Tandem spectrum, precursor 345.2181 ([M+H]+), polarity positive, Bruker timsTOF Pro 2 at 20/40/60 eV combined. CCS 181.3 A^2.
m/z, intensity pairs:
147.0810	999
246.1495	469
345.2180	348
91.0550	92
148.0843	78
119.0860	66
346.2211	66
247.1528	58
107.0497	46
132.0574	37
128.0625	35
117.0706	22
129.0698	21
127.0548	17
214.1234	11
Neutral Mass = 344.2100
Precursor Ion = C20H29N2O3+
Fragments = 246.1495 C15H20NO2+; 147.0810 C10H11O+; 91.0550 C7H7+
Diagnostic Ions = 107.0497 = hydroxybenzyl; 91.0550 = benzyl/tropylium
Formula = C20H28N2O3
Rdbe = 8
Groups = amide; methoxy; tertiary amine; benzene ring; pyrrolidine
Smiles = COC1CC(C(=O)N2CCCC2)N(CCc2ccc3c(c2)CCO3)C1
